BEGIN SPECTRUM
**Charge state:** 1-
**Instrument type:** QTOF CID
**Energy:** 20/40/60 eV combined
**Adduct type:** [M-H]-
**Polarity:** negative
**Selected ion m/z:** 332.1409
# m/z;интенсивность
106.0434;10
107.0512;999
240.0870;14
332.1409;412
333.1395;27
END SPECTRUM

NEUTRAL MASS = 333.1477
CANDIDATE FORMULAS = C9H24FN5O5S (-0.1 ppm), C20H19N3O2 (+1.3 ppm), C13H16FN9O (+6.0 ppm); 48 CHNOPSFCl formulas within 10 ppm
FORMULA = C20H19N3O2
FRAGMENTS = 107.0512 C7H7O-
SMILES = O=C(Cc1cccc(O)c1)Nc1ccc(NCc2ccccn2)cc1
